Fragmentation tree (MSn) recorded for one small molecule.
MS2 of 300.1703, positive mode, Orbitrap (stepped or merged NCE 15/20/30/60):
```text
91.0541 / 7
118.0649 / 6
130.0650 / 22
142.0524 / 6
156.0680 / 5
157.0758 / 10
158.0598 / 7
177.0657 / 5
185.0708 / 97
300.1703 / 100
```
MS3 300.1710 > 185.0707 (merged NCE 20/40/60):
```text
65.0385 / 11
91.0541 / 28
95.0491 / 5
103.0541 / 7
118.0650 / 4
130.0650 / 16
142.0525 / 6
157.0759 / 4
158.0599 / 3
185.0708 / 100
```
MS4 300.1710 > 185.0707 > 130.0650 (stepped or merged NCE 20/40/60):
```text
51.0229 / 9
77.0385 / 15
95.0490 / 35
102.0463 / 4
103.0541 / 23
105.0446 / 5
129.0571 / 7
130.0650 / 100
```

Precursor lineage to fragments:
C17H22N3O2+ -(C6H13NO)-> C11H9N2O+ -(C2HNO)-> C9H8N+
{"adduct": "[M+H]+", "formula": "C17H21N3O2", "smiles": "Cc1ccccc1-n1cc(C(=O)NCC2CCCOC2)cn1", "name": "1-(2-methylphenyl)-N-[(oxan-3-yl)methyl]-1H-pyrazole-4-carboxamide"}
